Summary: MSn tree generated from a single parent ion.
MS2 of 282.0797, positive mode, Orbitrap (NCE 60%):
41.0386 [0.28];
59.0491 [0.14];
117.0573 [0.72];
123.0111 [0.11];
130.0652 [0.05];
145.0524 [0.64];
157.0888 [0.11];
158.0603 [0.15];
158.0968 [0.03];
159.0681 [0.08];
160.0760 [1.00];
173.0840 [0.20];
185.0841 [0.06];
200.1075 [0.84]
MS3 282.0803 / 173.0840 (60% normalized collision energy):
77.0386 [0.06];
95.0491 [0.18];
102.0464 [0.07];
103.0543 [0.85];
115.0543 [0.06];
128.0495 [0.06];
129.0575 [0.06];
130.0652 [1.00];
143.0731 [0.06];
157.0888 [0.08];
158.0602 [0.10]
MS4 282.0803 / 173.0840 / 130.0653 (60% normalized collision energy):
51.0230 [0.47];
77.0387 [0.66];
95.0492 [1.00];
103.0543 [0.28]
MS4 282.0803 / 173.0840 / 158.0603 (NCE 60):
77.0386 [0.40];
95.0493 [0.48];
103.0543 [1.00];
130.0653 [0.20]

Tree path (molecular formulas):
C13H16NO4S+, minus C2H5O3S gives C11H11NO+, minus C2H3O gives C9H8N+
C13H16NO4S+, minus C2H5O3S gives C11H11NO+, minus CH3 gives C10H8NO+
- Ion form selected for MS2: [M]+
- Assigned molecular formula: C13H16NO4S+
- Can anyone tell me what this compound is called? 3-(6-methoxyquinolin-1-ium-1-yl)propane-1-sulfonic acid
- Can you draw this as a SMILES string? COc1ccc2c(ccc[n+]2CCCS(=O)(=O)O)c1
